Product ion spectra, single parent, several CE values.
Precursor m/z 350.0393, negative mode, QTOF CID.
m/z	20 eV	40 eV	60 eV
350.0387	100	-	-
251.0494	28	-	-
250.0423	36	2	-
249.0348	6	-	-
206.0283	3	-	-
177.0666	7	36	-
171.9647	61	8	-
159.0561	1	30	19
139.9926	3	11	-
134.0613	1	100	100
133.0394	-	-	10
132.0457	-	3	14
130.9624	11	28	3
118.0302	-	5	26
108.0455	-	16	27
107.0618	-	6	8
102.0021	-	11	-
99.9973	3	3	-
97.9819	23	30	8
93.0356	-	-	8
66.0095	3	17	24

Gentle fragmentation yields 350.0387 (C13H12N5O3S2-) as the main ion, while stronger fragmentation makes 134.0613 (C8H8NO-) the main ion.
What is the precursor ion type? [M-H]-. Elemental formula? C13H13N5O3S2. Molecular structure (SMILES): NC(=O)C1CN(C(=O)CSc2nnc(N)s2)c2ccccc2O1.
